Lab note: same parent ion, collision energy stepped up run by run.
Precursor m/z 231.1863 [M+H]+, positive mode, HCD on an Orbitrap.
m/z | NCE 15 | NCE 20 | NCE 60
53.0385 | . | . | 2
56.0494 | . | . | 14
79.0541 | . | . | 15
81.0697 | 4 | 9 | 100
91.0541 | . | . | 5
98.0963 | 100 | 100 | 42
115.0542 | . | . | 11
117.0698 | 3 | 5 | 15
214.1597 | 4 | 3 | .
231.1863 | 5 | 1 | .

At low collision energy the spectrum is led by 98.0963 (C6H12N+); at high energy, 81.0697 (C6H9+) takes over.
Fragments	117.0698 C9H9+, 115.0542 C9H7+, 98.0963 C6H12N+, 81.0697 C6H9+, 79.0541 C6H7+, 56.0494 C3H6N+
Formula	C15H22N2
Smiles	c1(C2CC2NC2CCC(N)CC2)ccccc1
Name	Iadademstat
